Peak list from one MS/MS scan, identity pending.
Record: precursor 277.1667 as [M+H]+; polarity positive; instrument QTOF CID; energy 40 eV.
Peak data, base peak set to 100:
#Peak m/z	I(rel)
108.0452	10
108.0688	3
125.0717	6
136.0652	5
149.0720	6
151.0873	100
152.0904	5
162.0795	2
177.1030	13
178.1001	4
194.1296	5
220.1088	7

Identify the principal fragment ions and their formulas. 177.1030 C10H13N2O+; 151.0873 C8H11N2O+; 108.0452 C6H6NO+. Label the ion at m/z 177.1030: C10H13N2O+. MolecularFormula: C14H20N4O2. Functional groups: methoxy, aniline nitrogen, urea, pyridine, piperazine. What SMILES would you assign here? C=CCNC(=O)N1CCN(c2cc(OC)ccn2)CC1.
